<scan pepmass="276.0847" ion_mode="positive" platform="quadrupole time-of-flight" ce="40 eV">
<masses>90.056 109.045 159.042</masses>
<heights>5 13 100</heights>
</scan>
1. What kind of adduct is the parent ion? [M+H]+
2. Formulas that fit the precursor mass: C12H12F3NO3 (+1.8 ppm), C6H13F3N5O2P (+5.6 ppm), C7H15F2N3O4S (+8.3 ppm); 29 CHNOPSFCl formulas within 10 ppm
3. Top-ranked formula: C12H12F3NO3
4. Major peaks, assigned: 159.042 C8H6F3+; 109.045 C7H6F+; 90.056 C3H8NO2+
5. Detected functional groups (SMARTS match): ester; amide; methoxy; benzene ring; trifluoromethyl
6. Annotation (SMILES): COC(=O)CNC(=O)Cc1ccc(C(F)(F)F)cc1
